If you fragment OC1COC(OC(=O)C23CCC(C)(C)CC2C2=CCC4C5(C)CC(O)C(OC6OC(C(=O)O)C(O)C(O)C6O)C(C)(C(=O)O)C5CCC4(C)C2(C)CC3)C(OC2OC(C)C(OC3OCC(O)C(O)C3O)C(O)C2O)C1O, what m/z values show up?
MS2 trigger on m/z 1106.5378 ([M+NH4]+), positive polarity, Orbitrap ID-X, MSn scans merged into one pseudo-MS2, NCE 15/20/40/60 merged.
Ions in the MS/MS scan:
457.3322[1.00]
279.1083[0.61]
225.0763[0.55]
111.0441[0.52]
243.0867[0.44]
97.0283[0.41]
115.0391[0.30]
83.0490[0.28]
